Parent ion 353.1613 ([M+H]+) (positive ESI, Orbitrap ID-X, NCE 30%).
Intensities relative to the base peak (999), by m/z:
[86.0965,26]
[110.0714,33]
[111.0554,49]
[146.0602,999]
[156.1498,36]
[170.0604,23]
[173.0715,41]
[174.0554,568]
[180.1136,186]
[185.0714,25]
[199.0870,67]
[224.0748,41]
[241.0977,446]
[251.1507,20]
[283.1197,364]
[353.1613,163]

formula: C19H20N4O3
smiles: CC(C)c1nc(C2CN(C(=O)c3ccc4ccccc4n3)CCO2)no1
